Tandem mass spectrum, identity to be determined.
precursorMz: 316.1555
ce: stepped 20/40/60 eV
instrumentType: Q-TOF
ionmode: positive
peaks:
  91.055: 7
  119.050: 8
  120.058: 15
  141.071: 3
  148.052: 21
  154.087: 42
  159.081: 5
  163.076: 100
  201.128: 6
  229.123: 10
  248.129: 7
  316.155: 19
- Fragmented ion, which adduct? [M+H]+
- How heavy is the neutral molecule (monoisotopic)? 315.1471
- Precursor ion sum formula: C18H22NO4+
- Fragment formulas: 163.076 C10H11O2+; 154.087 C8H12NO2+; 148.052 C9H8O2+
- Assign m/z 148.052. C9H8O2+
- Single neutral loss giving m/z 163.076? C8H11NO2
- Substructure-indicative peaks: 91.055 = benzyl/tropylium
- Formula: C18H21NO4
- Hydrogen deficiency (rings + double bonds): 9
- Annotated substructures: amide; phenol; benzene ring; morpholine; furan
- Elucidated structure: C1C(c2ccco2)OCCN1C(=O)c1ccc(C(C)C)cc1O
